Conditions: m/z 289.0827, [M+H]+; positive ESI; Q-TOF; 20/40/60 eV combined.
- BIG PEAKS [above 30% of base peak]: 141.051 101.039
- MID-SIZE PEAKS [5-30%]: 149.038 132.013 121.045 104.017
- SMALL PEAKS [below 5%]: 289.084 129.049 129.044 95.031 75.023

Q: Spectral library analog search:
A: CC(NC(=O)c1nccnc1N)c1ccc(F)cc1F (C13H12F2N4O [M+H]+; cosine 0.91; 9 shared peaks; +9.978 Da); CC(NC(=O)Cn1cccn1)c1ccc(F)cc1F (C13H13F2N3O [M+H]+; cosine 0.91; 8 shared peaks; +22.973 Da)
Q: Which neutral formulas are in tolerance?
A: C12H14F2N2O2S (+3.5 ppm), C12H17FN2OS2 (-4.2 ppm), C14H15ClF2O2 (+8.9 ppm); 48 CHNOPSFCl formulas within 10 ppm
Q: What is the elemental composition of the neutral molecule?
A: C12H14F2N2O2S
Q: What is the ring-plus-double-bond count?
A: 6
Q: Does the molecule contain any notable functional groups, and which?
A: amide; thioether; benzene ring; aryl fluoride
Q: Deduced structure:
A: CC(NC(=O)CSCC(N)=O)c1ccc(F)cc1F
